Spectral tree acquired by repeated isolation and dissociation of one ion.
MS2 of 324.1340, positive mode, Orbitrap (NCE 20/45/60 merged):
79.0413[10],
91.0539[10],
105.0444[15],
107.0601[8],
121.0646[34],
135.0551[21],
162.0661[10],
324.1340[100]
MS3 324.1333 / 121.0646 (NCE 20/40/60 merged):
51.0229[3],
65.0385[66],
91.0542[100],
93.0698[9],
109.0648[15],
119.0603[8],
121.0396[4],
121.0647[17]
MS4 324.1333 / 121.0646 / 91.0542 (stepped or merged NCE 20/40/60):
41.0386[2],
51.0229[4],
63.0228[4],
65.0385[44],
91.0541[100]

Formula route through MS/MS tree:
C18H18N3O3+, minus C10H9N3O2 gives C8H9O+, minus CH2O gives C7H7+
ADDUCT: [M+H]+
FORMULA: C18H17N3O3
SMILES: COc1ccccc1CCC(=O)Nc1cc(-c2cccnc2)no1
NAME: 3-(2-METHOXYPHENYL)-N-[3-(PYRIDIN-3-YL)-1,2-OXAZOL-5-YL]PROPANAMIDE
